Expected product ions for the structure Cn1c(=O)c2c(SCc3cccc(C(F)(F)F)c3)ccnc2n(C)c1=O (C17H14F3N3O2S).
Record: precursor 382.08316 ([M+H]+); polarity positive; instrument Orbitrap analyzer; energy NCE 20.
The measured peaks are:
> 30 %:
382.08258 [C17H15F3N3O2S+]
5–30 %:
74.09618, 223.04095
≤ 5 %:
159.04137 [C8H6F3+]
